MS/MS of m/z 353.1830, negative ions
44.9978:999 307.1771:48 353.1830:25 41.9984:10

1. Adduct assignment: [M+HCOO]-
2. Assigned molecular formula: C15H24N4O3
3. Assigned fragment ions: 307.1771 C15H23N4O3-
4. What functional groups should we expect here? alcohol; urea; pyrazole
5. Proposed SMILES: O=C(Nc1cnn(CC2CCCO2)c1)NC1CCC(O)CC1
6. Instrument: Orbitrap ID-X
7. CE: NCE 15/20/60 merged
